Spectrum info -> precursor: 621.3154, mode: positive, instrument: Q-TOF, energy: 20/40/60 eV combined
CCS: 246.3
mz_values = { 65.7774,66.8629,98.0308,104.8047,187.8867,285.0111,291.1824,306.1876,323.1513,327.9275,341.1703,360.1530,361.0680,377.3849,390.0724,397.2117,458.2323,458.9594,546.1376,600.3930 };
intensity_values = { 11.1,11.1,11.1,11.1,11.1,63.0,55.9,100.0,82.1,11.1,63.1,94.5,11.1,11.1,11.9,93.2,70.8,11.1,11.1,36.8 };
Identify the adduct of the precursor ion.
[2M+Na]+
Q: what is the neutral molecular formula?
C17H21N3O2
Enter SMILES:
C=CCC1(NC(=O)CNc2ccc(C#N)cc2)CCOCC1
